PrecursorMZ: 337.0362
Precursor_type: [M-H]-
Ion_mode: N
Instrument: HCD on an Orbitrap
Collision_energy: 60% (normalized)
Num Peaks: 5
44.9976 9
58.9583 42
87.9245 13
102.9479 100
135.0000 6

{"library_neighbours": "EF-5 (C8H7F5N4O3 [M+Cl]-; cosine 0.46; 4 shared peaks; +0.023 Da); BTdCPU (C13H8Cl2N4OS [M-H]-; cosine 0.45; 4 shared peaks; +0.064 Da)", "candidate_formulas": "C16H10ClF3N2O (+0.3 ppm), C11H10N6O5S (+0.4 ppm), C14H7ClN8O (+1.0 ppm); 61 CHNOPSFCl formulas within 5 ppm", "formula": "C16H10ClF3N2O"}
